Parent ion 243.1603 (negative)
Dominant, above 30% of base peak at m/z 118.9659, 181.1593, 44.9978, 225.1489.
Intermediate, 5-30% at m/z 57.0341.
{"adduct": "[M-H]-", "neutral_mass": "244.1675", "formula": "C13H24O4", "fragments": "225.1489 C13H21O3-; 181.1593 C12H21O-; 57.0341 C3H5O-; 44.9978 CHO2-", "rdbe": "2", "class": "Lipids and lipid-like molecules > Fatty Acyls > Fatty acids and conjugates", "np_class": "Fatty acids > Fatty Acids and Conjugates > Dicarboxylic acids", "name": "Tridecanedioic acid", "smiles": "O=C(O)CCCCCCCCCCCC(=O)O", "instrument": "Orbitrap ID-X", "collision_energy": "60% (normalized)"}
